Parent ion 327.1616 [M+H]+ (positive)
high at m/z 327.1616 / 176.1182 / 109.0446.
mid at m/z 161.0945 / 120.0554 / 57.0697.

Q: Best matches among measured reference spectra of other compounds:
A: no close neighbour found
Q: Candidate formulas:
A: C18H19FN4O (+0.1 ppm), C11H27N4O3PS (+0.5 ppm), C21H18N4 (+3.6 ppm), C17H23FO5 (+4.2 ppm), C11H16F2N10 (+4.8 ppm); 21 CHNOPSFCl formulas within 5 ppm
Q: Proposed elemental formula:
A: C18H19FN4O
Q: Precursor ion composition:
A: C18H20FN4O+
Q: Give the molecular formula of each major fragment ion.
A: 176.1182 C10H14N3+, 161.0945 C9H11N3+, 120.0554 C6H6N3+, 109.0446 C7H6F+, 57.0697 C4H9+
Q: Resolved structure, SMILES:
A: CC(C)(C)c1cn2nc(C(=O)NCc3ccccc3F)ccc2n1
Q: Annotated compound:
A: 2-tert-butyl-N-[(2-fluorophenyl)methyl]imidazo[1,2-b]pyridazine-6-carboxamide
Q: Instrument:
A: Orbitrap ID-X
Q: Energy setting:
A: NCE 45
